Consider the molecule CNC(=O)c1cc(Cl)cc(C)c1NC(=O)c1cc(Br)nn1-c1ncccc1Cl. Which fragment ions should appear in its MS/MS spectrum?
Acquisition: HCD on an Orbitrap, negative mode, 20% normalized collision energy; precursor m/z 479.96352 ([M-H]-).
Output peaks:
add_peak(144.94032, 6) "C3H2BrN2-"
add_peak(201.96167, 100)
add_peak(223.02748, 3) "C10H8ClN2O2-"
